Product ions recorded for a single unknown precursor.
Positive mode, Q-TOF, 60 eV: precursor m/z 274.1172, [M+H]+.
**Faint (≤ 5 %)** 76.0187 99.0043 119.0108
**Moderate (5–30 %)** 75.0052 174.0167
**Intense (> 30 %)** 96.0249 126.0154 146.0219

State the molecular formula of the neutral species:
C12H14F3N3O
Tentative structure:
N1CCN(C(=O)c2ccc(C(F)(F)F)nc2)C(C)C1
